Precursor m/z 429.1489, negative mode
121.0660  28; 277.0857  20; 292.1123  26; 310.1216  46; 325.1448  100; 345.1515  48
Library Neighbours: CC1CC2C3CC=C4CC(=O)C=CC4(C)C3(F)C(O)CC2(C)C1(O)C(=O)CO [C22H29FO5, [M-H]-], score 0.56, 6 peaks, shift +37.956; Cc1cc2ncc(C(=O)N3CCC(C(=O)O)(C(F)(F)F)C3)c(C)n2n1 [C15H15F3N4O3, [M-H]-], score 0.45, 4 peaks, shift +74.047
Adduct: [M+Cl]-
Formula: C21H27FO6
Precursor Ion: C21H27ClFO6-
Name: triamcinolone
Smiles: CC12C=CC(=O)C=C1CCC1C3CC(O)C(O)(C(=O)CO)C3(C)CC(O)C12F
Instrument: Orbitrap ID-X
Collision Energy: NCE 60%
